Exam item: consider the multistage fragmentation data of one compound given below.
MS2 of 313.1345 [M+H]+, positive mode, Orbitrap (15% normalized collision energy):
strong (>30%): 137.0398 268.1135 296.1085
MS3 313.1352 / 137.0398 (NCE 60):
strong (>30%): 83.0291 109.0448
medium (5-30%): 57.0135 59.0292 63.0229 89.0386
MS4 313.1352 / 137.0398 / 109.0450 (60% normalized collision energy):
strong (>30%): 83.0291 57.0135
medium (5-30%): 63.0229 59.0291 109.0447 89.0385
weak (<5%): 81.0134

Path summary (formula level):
C18H18FN2O2+, minus C10H12N2O gives C8H6FO+, minus CO gives C7H6F+
- Neutral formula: C18H17FN2O2
- Suggested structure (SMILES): O=C(N)C1Cc2ccccc2CN1C(=O)c1ccc(F)cc1C
